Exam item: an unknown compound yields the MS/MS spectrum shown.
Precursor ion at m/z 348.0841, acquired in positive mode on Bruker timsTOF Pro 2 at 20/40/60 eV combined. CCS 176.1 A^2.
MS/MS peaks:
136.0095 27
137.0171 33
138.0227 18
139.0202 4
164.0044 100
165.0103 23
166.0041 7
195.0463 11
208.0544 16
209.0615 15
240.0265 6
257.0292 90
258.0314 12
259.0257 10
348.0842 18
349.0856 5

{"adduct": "[M+H]+", "neutral_mass": "347.0762", "precursor_ion": "C16H18N3O2S2+", "fragments": "257.0292 C9H11N3O2S2+; 164.0044 C7H4N2OS+; 137.0171 C6H5N2S+", "formula": "C16H17N3O2S2", "rdbe": "10", "groups": "amide, benzene ring, imidazole, thiazole", "smiles": "c1ccccc1CS(=O)CCNC(=O)Cc1cn2ccsc2n1"}
